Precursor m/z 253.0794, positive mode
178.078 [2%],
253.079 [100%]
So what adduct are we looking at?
[M+H]+
So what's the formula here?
C15H12N2S
What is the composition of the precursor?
C15H13N2S+
Compound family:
Azoles
Write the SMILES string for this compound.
Nc1nc(-c2ccc(-c3ccccc3)cc2)cs1
Which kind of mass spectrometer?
Orbitrap ID-X
Which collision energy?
20% (normalized)
